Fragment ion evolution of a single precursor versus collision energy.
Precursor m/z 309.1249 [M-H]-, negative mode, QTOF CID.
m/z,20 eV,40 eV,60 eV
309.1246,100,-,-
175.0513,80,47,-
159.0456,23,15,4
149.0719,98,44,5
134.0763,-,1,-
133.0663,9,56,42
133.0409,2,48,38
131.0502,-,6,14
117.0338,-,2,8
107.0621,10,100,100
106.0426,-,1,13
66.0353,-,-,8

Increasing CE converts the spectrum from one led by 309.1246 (C18H17N2O3-) to one led by 107.0621 (C6H7N2-).
fragments: 175.0513 C9H7N2O2-, 159.0456 C10H7O2-, 149.0719 C8H9N2O-, 133.0663 C9H9O-, 133.0409 C7H5N2O-, 131.0502 C9H7O-, 107.0621 C6H7N2-, 106.0426 C7H6O-
formula: C18H18N2O3
smiles: CC(=O)Nc1cccc(NC(=O)C2CCOc3ccccc32)c1
